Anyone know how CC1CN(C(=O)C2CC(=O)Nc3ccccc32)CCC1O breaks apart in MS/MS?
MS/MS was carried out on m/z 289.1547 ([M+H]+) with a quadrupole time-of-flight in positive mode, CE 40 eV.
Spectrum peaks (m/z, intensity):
{"moz": [146.0609,128.0506,98.0974,116.1080,118.0659],
 "ab": [1.00,0.55,0.14,0.05,0.02],
 "ann": ["C9H8NO+","C9H6N+","C6H12N+","C6H14NO+","C8H8N+"]}
CCS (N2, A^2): 166.1
